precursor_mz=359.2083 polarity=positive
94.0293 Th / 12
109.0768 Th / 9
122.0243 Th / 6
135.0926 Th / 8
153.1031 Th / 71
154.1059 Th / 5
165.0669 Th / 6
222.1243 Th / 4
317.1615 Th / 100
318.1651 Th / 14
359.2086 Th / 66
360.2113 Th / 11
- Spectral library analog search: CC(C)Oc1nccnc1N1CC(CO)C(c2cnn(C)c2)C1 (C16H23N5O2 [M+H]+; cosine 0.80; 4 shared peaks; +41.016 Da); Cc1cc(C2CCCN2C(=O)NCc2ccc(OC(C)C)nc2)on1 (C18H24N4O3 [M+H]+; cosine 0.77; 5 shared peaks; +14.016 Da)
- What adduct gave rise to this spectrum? [M+H]+
- Exact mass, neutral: 358.2005
- Which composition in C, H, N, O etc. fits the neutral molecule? C19H26N4O3
- Ring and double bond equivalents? 9
- Give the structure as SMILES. Cc1cc(C)n(CC2CN(C(=O)c3cccc(OC(C)C)n3)CCO2)n1
- Instrument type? Bruker timsTOF Pro 2
- Energy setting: 20/40/60 eV combined
- CCS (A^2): 187.6
